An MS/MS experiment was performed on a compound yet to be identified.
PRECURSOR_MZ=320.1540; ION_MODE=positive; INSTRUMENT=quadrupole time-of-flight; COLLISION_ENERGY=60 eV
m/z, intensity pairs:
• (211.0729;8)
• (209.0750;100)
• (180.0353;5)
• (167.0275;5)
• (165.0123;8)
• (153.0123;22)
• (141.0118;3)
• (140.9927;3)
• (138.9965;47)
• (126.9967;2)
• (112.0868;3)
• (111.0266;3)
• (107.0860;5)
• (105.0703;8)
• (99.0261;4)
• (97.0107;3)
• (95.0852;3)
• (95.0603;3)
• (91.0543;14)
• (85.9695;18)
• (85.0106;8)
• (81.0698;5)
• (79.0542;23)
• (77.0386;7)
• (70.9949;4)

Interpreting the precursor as [M+H]+ gives M = 320.1540 - 1.0073, i.e. 319.1467 Da.
Candidates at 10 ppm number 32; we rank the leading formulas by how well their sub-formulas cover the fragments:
C15H21N5OS +0.1 ppm, 99%
C13H26N3O2PS -5.0 ppm, 97%
C12H22FN5O2S -3.4 ppm, 95%
Chosen: C15H21N5OS. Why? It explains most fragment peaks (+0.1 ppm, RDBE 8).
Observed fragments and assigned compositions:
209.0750 C10H13N2OS+, loss of C5H9N3
167.0275 C7H7N2OS+, loss of C8H15N3
165.0123 C7H5N2OS+, loss of C8H17N3
153.0123 C6H5N2OS+, loss of C9H17N3
138.9965 C5H3N2OS+, loss of C10H19N3
95.0603 C5H7N2+, loss of C10H15N3OS
81.0698 C6H9+, loss of C9H13N5OS
Bond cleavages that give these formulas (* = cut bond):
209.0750 *C(=O)Nc1nc2c(s1)CCCCCC2
95.0603 *CCn1cccn1
81.0698 *CCCCCC*
Verdict: 1-{4H,5H,6H,7H,8H,9H-cycloocta[d][1,3]thiazol-2-yl}-3-[2-(1H-pyrazol-1-yl)ethyl]urea, formula C15H21N5OS, SMILES C1CCCCc2sc(NC(=O)NCCn3cccn3)nc2C1.
